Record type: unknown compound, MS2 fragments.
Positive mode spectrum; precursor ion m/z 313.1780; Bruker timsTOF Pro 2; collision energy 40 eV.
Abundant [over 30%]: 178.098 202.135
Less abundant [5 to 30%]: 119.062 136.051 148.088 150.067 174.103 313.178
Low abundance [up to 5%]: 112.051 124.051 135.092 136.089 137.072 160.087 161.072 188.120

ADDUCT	[M+H]+
FORMULA	C16H20N6O
SMILES	O=c1[nH]ccnc1N1CCCC(Nc2ccnc(C3CC3)n2)C1
